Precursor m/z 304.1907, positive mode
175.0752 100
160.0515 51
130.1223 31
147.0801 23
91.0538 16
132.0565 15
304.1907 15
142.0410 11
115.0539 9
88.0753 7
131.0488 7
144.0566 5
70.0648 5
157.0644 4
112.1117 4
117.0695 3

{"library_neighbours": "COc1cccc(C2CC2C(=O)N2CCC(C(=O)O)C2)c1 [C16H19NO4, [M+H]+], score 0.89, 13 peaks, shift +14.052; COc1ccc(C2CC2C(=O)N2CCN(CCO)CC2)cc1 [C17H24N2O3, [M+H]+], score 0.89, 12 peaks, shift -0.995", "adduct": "[M+H]+", "formula": "C18H25NO3", "fragments": "175.0752 C11H11O2+, 160.0515 C10H8O2+, 147.0801 C10H11O+, 142.0410 C10H6O+, 132.0565 C9H8O+, 130.1223 C7H16NO+, 115.0539 C9H7+, 91.0538 C7H7+", "diagnostic_ions": "91.0538 = benzyl/tropylium", "smiles": "COc1ccc(C2CC2C(=O)N2CCC(C)OC(C)C2)cc1", "instrument": "Orbitrap ID-X", "collision_energy": "stepped or merged NCE 20/30/60"}
